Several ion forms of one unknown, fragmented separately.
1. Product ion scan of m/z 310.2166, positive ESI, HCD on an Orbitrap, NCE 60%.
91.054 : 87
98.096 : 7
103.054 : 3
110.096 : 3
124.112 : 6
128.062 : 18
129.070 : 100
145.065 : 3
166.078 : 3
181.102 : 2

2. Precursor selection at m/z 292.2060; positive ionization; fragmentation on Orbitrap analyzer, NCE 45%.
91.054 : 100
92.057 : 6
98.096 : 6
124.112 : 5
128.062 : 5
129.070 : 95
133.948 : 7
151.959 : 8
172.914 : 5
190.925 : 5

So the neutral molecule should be 309.2093 from 310.2166 as [M+H]+; 309.2093 from 292.2060 as [M+H-H2O]+.
1. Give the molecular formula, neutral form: C21H27NO
2. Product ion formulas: from the [M+H-H2O]+ precursor, 129.070 C10H9+; 128.062 C10H8+; 124.112 C8H14N+; 98.096 C6H12N+; 91.054 C7H7+
3. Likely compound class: Diphenylmethanes
4. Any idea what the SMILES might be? OC(CCCN1CCCCC1)(c1ccccc1)c1ccccc1
5. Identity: Diphenidol
